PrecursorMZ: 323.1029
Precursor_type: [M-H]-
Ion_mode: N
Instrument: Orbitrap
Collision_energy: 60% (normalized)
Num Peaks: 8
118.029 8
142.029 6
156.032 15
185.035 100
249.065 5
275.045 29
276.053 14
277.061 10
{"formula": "C18H16N2O4", "smiles": "COC(=O)c1ncn(-c2ccc(OC)cc2)c1-c1ccccc1O"}
